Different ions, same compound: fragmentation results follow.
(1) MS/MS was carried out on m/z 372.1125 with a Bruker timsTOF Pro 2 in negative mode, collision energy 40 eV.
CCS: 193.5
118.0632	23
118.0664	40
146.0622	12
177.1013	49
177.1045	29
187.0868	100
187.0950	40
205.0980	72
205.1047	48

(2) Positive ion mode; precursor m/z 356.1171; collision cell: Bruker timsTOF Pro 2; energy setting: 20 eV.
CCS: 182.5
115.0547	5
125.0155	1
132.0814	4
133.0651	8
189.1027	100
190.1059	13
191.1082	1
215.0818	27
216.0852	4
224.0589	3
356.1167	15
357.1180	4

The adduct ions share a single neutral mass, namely 373.1198 from 372.1125 as [M-H]-, 373.1204 from 356.1171 as [M+H-H2O]+.
What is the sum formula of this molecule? C19H20ClN3O3. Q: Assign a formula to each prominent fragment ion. from the [M+H-H2O]+ precursor, 215.0818 C12H11N2O2+, 189.1027 C11H13N2O+, 133.0651 C9H9O+, 132.0814 C9H10N+, 115.0547 C9H7+. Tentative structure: O=C(CNC(=O)NCc1ccc(Cl)cc1)NC1c2ccccc2CC1O. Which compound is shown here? 2-({[(4-chlorophenyl)methyl]carbamoyl}amino)-N-(2-hydroxy-2,3-dihydro-1H-inden-1-yl)acetamide.
